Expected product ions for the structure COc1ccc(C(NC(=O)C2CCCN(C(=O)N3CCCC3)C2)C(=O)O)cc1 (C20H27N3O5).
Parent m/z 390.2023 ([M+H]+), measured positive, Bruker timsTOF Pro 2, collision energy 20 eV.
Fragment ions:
Large [30-100%] at m/z 209.129 [C11H17N2O2+], 390.203 [C20H28N3O5+].
Medium [5-30%] at m/z 165.055 [C9H9O3+], 291.135 [C15H19N2O4+], 247.145 [C14H19N2O2+].
Small [0-5%] at m/z 226.156 [C11H20N3O2+], 273.124 [C15H17N2O3+], 136.076 [C8H10NO+], 72.082 [C4H10N+].
Collision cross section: 193.7
